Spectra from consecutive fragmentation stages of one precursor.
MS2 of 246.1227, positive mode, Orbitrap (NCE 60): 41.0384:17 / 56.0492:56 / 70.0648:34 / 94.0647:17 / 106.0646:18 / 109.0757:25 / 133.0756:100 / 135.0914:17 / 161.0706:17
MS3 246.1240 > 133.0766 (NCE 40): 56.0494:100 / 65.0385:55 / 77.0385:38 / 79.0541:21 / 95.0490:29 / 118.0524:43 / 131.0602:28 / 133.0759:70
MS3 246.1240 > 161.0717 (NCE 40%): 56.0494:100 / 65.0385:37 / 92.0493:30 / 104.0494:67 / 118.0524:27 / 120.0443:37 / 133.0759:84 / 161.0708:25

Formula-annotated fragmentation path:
C13H16N3O2+ -(C5H7NO2)-> C8H9N2+
C13H16N3O2+ -(C4H7NO)-> C9H9N2O+
{"adduct": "[M+H-H2O]+", "formula": "C13H17N3O3", "smiles": "Cc1c(C2C(C(=O)O)CC(=O)N2C2CC2)cnn1C"}
